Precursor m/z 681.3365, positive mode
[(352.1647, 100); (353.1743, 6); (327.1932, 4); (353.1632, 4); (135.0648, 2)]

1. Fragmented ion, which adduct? [2M+Na]+
2. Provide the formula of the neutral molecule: C18H23N3O3
3. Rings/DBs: 9
4. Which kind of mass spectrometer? Bruker timsTOF Pro 2
5. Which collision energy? 40 eV
